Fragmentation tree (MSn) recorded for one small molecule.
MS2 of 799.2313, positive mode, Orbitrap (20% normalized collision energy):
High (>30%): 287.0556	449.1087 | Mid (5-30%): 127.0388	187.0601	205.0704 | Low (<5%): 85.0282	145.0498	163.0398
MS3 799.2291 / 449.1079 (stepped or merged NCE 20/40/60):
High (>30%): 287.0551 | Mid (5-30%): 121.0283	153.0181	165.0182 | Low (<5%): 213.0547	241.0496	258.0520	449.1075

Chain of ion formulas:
C35H43O21+, minus C14H22O10 gives C21H21O11+
Ionization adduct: [M+H]+. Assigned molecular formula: C35H42O21. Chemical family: Phenylpropanoids and polyketides > Flavonoids > Flavonoid glycosides. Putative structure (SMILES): CC(=O)OCC1OC(Oc2c(-c3ccc(O)cc3)oc3cc(OC4OC(CO)C(O)C(O)C4O)cc(O)c3c2=O)C(OC2OC(C)C(O)C(O)C2O)C(O)C1O.
